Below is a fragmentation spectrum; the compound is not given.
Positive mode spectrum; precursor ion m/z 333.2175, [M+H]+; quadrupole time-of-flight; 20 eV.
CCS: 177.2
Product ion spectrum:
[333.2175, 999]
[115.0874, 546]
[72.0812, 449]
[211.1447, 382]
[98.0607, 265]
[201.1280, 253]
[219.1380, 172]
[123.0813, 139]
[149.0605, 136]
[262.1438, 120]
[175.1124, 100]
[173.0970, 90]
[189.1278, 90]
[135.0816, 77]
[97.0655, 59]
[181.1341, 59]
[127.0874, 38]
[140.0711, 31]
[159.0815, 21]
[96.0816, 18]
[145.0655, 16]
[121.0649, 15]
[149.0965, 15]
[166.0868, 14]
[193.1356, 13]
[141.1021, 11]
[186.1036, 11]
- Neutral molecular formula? C19H28N2O3
- What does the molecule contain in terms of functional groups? methoxy, urea, benzene ring
- Compound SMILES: C=CCN(C)C(=O)NCC1(c2cc(C)ccc2OC)CCOCC1
